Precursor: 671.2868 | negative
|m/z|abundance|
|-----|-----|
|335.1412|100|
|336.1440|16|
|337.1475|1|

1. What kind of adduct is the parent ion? [2M-H]-
2. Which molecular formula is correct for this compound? C20H20N2O3
3. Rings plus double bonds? 12
4. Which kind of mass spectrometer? Bruker timsTOF Pro 2
5. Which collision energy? 20 eV
6. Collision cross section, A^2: 251.7
